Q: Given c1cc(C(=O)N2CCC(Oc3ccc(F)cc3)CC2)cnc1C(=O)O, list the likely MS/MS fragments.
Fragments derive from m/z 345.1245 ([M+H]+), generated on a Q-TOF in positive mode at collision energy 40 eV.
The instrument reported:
222.0933;100 (C12H13FNO2+), 110.0608;34, 194.0619;32 (C10H9FNO2+), 151.0559;12 (C9H8FO+), 125.0403;9 (C7H6FO+), 95.0297;7 (C6H4F+), 216.0463;6, 82.0661;5 (C5H8N+), 187.0878;4, 84.0819;4 (C5H10N+), 177.0711;3 (C11H10FO+), 165.0721;3 (C10H10FO+), 161.0740;2
